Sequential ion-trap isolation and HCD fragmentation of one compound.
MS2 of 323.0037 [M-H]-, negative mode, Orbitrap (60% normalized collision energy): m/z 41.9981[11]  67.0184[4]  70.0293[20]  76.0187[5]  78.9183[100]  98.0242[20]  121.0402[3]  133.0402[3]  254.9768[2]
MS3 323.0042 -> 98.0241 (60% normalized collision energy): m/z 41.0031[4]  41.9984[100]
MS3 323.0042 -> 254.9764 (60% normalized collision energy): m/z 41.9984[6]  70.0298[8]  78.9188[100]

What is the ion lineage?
C13H12BrN2O3- -(C9H8BrNO)-> C4H4NO2-
C13H12BrN2O3- -(C4H4O)-> C9H8BrN2O2-
Determine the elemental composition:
C13H13BrN2O3
SMILES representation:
CC(O)(CNC(=O)c1cncc(Br)c1)c1ccco1
